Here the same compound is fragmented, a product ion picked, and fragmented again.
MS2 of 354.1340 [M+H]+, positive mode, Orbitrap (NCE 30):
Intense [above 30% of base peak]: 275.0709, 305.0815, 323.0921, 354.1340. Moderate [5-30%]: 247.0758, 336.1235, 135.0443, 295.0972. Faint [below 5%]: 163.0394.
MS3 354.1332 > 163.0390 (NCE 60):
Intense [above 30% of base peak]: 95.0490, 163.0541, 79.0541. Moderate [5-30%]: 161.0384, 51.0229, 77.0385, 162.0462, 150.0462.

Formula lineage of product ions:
C20H20NO5+ -(C11H13NO2)-> C9H7O3+
1. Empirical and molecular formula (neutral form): C20H19NO5
2. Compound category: Benzophenanthridine alkaloids / Hexahydrobenzophenanthridine alkaloids
3. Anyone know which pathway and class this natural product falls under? Alkaloids; Tyrosine alkaloids
4. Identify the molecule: Chelidonine
5. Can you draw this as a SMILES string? CN1Cc2c(ccc3c2OCO3)C2C(O)Cc3cc4c(cc3C21)OCO4
6. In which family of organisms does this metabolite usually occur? Papaveraceae
